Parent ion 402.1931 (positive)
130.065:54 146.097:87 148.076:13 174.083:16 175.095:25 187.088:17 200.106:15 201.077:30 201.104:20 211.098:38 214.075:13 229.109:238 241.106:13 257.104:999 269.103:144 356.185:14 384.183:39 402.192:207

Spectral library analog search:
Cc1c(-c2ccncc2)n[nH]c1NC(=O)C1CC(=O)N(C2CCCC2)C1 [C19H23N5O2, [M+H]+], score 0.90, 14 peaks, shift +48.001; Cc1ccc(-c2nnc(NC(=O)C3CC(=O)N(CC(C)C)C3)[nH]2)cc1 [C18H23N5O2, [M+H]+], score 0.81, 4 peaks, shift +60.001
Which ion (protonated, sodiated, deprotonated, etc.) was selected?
[M+H]+
Chemical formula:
C23H23N5O2
Structure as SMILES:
Cc1c(-c2ccncc2)n[nH]c1NC(=O)C1CC(=O)N(c2ccc3c(c2)CCC3)C1
Instrument:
Bruker timsTOF Pro 2
Energy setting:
40 eV
CCS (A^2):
211.2
